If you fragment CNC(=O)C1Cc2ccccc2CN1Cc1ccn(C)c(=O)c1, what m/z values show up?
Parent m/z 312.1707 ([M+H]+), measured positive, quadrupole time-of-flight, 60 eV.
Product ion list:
- faint: 67.054; 77.039 [C6H5+]; 108.045 [C6H6NO+]; 115.055 [C9H7+]; 149.071 [C8H9N2O+]
- moderate: 78.034 [C5H4N+]; 93.057 [C6H7N+]; 103.055 [C8H7+]; 122.061 [C7H8NO+]; 123.068 [C7H9NO+]
- intense: 94.065 [C6H8N+]; 130.066 [C9H8N+]
Ion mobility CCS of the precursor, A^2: 174.6
